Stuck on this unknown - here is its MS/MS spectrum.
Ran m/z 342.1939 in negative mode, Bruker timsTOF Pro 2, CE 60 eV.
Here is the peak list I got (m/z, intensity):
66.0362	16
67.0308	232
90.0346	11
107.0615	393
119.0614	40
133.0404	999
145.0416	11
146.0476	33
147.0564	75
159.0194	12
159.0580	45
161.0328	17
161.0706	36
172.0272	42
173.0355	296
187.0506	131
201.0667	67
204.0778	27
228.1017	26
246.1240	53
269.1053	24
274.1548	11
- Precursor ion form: [M-H]-
- Exact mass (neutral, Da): 343.2008
- Formula, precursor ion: C18H24N5O2-
- Note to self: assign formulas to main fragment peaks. 246.1240 C13H16N3O2-, 201.0667 C11H9N2O2-, 187.0506 C10H7N2O2-, 173.0355 C9H5N2O2-, 147.0564 C8H7N2O-, 133.0404 C7H5N2O-, 107.0615 C6H7N2-, 67.0308 C3H3N2-
- Which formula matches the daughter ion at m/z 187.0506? C10H7N2O2-
- Elemental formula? C18H25N5O2
- Ring/double-bond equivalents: 9
- Output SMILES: c1c(NC(=O)CN(C)C(C)C)cccc1NC(=O)C(C)n1cccn1
